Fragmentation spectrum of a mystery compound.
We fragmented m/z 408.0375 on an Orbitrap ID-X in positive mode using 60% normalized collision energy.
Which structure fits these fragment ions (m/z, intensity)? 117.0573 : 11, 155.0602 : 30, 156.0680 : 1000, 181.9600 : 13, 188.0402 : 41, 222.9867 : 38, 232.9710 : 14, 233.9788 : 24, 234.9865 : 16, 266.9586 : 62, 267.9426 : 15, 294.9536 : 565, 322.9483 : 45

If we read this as [M+H]+, the neutral should be 408.0375 - 1.0073 = 407.0302 Da.
Allowing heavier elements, C17H18BrN3O2S fits at -0.2 ppm (RDBE 10).
Consistent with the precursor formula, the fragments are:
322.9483 C12H8BrN2O2S+, loss of C5H11N
294.9536 C11H8BrN2OS+, loss of C6H11NO
266.9586 C10H8BrN2S+, loss of C7H11NO2
222.9867 C9H8BrN2+, loss of C8H11NO2S
188.0402 C10H8N2S+, loss of C7H11BrNO2
Suggested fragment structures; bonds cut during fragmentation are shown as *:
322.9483 *C(=O)CSc1nccn(-c2ccc(Br)cc2)c1=O
294.9536 *CSc1nccn(-c2ccc(Br)cc2)c1=O
So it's O=C(CSc1nccn(-c2ccc(Br)cc2)c1=O)NC1CCCC1, which fits C17H18BrN3O2S.
